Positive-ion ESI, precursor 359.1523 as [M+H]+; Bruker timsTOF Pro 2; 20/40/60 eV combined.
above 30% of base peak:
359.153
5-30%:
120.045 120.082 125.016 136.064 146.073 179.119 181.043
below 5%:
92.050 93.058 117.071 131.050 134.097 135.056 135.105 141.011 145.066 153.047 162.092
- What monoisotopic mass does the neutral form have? 358.1448
- PRECURSOR_FORMULA: C20H24ClN2O2+
- Product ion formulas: 181.043 C10H10ClO+; 136.064 C7H8N2O+; 125.016 C7H6Cl+; 120.082 C8H10N+; 120.045 C7H6NO+
- Suggest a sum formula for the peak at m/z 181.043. C10H10ClO+
- Seeing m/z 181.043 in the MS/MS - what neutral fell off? C10H14N2O
- Any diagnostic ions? 125.016 = chlorobenzyl
- State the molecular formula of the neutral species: C20H23ClN2O2
- How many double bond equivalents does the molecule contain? 10
- Groups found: amide, benzene ring, pyridine, aryl chloride
- Structure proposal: CC(C)C(C(=O)NC1CCCOc2cc(Cl)ccc21)c1cccnc1
